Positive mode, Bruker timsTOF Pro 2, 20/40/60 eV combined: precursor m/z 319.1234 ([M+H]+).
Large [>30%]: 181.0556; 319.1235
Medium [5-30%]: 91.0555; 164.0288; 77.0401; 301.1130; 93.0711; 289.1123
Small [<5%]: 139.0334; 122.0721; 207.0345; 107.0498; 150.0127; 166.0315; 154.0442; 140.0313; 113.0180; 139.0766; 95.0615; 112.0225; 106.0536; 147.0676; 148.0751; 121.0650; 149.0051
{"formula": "C15H18N4O2S", "smiles": "Cn1cc(-c2csc(NC(=O)C3CC34CCOCC4)n2)cn1"}
